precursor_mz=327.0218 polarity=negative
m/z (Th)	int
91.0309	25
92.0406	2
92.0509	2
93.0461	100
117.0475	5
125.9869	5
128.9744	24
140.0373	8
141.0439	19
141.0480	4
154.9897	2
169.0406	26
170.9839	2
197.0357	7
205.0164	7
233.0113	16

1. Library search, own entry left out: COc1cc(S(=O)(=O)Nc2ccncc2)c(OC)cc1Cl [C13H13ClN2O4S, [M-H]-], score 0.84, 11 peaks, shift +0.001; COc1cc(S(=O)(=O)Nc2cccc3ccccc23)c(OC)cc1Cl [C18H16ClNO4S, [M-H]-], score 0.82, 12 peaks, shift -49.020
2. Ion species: [M-H]-
3. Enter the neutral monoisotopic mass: 328.0285
4. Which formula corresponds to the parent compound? C13H13ClN2O4S
5. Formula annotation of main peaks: 93.0461 C5H5N2-, 91.0309 C5H3N2-
6. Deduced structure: COc1cc(S(=O)(=O)Nc2cccnc2)c(OC)cc1Cl
7. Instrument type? Bruker timsTOF Pro 2
8. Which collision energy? 60 eV
9. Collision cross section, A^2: 168.7
